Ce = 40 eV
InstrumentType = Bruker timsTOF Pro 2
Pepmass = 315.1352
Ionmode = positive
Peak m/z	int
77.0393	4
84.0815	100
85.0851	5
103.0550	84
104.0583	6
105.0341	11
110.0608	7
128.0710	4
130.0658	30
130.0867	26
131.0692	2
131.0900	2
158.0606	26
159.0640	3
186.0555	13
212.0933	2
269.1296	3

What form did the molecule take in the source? [M+H]+
Which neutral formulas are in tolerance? C11H20F2N2O6 (-3.2 ppm), C17H18N2O4 (+4.0 ppm), C18H19FN2S (+8.4 ppm), C13H20FN4O2P (-9.1 ppm); 48 CHNOPSFCl formulas within 10 ppm
Molecular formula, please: C17H18N2O4
Which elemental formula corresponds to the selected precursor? C17H19N2O4+
To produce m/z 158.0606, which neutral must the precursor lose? C7H11NO3
Rings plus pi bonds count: 10
Putative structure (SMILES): O=C(O)C1CCCCN1C(=O)Cc1coc(-c2ccccc2)n1
